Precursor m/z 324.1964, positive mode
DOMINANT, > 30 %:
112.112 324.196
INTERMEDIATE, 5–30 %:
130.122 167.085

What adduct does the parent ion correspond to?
[M+H]+
Which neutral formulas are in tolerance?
C13H27ClFN5O (+1.0 ppm), C18H26FNO3 (-1.7 ppm), C21H25NO2 (+1.8 ppm), C13H29N3O4S (+3.9 ppm); 11 CHNOPSFCl formulas within 5 ppm
Suggest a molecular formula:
C21H25NO2
Proposed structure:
CCN1CCCC(OC(=O)C(c2ccccc2)c2ccccc2)C1
Compound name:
piperidolate
Which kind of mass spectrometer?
Orbitrap ID-X
CE:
NCE 20
